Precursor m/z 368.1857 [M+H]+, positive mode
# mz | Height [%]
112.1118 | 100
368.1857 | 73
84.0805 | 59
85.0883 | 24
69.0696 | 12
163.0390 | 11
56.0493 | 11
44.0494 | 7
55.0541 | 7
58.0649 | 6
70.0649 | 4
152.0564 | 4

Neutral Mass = 367.1784
Candidate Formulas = C22H25NO4 (+0.2 ppm), C15H31ClN3O3P (-2.0 ppm), C23H26FNS (+3.9 ppm), C12H27Cl2N9 (+4.8 ppm); 27 CHNOPSFCl formulas within 5 ppm
Formula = C22H25NO4
Precursor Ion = C22H26NO4+
Fragments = 163.0390 C9H7O3+; 112.1118 C7H14N+; 85.0883 C5H11N+; 84.0805 C5H10N+; 69.0696 C5H9+
Class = Benzenoids > Benzene and substituted derivatives > Benzophenones
Smiles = COC(=O)c1ccccc1C(=O)c1ccc(OCCN2CCCCC2)cc1
Name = Pitofenone
Instrument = Orbitrap ID-X
Collision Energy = merged NCE 20/45/60
